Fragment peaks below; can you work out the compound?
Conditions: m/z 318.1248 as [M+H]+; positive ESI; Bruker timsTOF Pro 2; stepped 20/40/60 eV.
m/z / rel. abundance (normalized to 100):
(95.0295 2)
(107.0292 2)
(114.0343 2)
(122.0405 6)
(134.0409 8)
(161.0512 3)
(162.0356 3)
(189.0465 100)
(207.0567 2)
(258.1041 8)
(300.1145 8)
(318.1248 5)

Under [M+H]+, neutral M equals 318.1248 - 1.0073 = 317.1175 Da.
Filtering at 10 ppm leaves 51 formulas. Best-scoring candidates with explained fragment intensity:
C16H16FN3O3 -0.1 ppm, 95%
C11H17ClFN7O +2.6 ppm, 91%
C9H22ClFN5O2P -2.7 ppm, 96%
C9H13F2N9O2 +4.7 ppm, 94%
Fragments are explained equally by C16H16FN3O3 and C9H22ClFN5O2P; identified formula C16H16FN3O3 (-0.1 ppm, RDBE 10).
Interpreting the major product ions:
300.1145 C16H15FN3O2+, loss of water (H2O)
258.1041 C14H13FN3O+, loss of acetic acid (C2H4O2)
189.0465 C10H6FN2O+, loss of C6H11NO2
161.0512 C9H6FN2+, loss of C7H11NO3
Identified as O=C(O)CC1CCCN1C(=O)c1cnn(-c2ccccc2F)c1 (molecular formula C16H16FN3O3).
